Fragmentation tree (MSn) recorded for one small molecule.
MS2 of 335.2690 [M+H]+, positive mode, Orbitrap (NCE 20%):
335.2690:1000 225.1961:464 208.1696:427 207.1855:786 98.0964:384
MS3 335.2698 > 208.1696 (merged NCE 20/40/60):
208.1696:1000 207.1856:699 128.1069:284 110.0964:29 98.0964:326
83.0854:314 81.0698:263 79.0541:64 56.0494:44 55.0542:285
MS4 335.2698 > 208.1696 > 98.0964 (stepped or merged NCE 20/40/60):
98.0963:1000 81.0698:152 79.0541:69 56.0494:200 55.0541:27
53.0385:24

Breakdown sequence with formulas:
C20H35N2O2+ -(C7H13NO)-> C13H22NO+ -(C7H10O)-> C6H12N+
- Neutral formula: C20H34N2O2
- Structure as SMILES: O=C(NC1CCCCC1NC(=O)C1CCCCC1)C1CCCCC1
